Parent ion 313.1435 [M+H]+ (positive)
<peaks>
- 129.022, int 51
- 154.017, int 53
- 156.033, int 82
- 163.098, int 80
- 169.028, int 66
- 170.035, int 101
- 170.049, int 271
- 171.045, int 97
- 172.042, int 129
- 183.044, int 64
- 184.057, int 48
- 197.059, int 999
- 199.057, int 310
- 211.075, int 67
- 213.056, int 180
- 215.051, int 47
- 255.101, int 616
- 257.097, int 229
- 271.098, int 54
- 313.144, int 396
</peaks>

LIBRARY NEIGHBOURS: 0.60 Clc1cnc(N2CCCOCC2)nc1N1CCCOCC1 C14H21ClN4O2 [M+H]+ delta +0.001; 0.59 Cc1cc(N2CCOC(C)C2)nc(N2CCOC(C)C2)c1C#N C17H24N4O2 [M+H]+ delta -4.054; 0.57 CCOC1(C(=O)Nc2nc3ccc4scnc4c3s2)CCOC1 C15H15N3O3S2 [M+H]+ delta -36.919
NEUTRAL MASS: 312.1353
FORMULA: C14H21ClN4O2
FRAGMENTS: 255.101 C11H16ClN4O+; 170.049 C7H9ClN3+; 169.028 C6H6ClN4+; 163.098 C8H11N4+; 156.033 C6H7ClN3+
GROUPS: morpholine, pyrimidine, aryl chloride
NAME: 4-[5-chloro-4-(3-methylmorpholin-4-yl)pyrimidin-2-yl]-3-methylmorpholine
SMILES: CC1COCCN1c1ncc(Cl)c(N2CCOCC2C)n1
INSTRUMENT: Bruker timsTOF Pro 2
COLLISION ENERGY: 40 eV
CCS: 173.3
